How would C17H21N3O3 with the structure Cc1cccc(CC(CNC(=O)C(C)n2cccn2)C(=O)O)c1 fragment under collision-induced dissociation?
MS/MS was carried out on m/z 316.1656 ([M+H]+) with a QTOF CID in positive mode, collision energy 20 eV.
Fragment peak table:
140.083:100[C6H10N3O+] 159.081:96[C11H11O+] 298.155:25[C17H20N3O2+] 316.165:22[C17H22N3O3+] 95.061:21[C5H7N2+] 131.086:18[C10H11+] 135.061:10 152.083:9[C7H10N3O+] 230.118:7[C14H16NO2+] 234.130:2
